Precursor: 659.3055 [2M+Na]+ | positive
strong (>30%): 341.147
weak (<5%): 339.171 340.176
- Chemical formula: C17H22N2O4
- What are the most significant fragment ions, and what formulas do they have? 341.147 C17H22N2NaO4+
- Which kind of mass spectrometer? Bruker timsTOF Pro 2
- Which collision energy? 20 eV
- Collision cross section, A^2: 242.8
